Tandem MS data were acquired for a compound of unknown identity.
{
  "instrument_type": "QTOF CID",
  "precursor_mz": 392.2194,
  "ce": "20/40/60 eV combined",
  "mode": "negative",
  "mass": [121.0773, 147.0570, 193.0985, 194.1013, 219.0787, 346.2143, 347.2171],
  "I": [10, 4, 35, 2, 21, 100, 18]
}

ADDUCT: [M+HCOO]-
NEUTRAL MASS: 347.2209
PRECURSOR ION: C20H30N3O5-
FRAGMENTS: 346.2143 C19H28N3O3-, 219.0787 C11H11N2O3-, 193.0985 C10H13N2O2-, 147.0570 C8H7N2O-, 121.0773 C7H9N2-
NEUTRAL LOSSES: CH2O2 (formic acid from the adduct) to 346.2143
FORMULA: C19H29N3O3
RDBE: 7
GROUPS: amide; methoxy; urea; benzene ring
SMILES: COCC(=O)Nc1cccc(CNC(=O)NCC2CCC(C)CC2)c1
